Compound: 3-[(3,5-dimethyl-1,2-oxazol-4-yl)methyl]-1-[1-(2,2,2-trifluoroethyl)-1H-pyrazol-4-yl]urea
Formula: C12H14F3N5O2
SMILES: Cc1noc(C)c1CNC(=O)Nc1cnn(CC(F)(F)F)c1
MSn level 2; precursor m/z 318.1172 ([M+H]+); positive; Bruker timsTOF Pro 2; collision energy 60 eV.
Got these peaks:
68.0498 789 C4H6N+
82.0650 225 C5H8N+
83.0102 164 C2H2F3+
98.0600 248 C5H8NO+
110.0213 661
122.0354 999 C5H4N3O+
172.0328 191
192.0380 294 C6H5F3N3O+
Ion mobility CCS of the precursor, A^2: 170.7
